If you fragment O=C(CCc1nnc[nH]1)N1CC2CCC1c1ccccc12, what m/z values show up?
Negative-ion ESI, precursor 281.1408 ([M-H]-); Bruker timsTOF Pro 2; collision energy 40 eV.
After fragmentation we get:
abundant (>30%): 122.0359 94.0412
less abundant (5-30%): 95.0254
low abundance (<5%): 281.1417 130.0652 81.0336
CCS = 169.1
